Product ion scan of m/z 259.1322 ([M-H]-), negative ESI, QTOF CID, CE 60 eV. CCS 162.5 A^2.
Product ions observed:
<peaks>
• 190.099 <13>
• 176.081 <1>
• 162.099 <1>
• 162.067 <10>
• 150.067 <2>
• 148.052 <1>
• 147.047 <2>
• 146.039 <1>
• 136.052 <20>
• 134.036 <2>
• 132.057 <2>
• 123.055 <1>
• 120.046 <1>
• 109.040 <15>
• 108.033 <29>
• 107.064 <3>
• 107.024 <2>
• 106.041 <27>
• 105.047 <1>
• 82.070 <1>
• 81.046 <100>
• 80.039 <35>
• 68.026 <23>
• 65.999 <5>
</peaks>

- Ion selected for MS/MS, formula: C12H15N6O-
- Deduce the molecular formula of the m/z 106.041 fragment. C5H4N3-
- Deduce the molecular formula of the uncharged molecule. C12H16N6O
- Groups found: amide; piperidine; pyrazole
- Structure, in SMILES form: n1nccn1C1CCCN(C(=O)c2cn[nH]c2C)C1
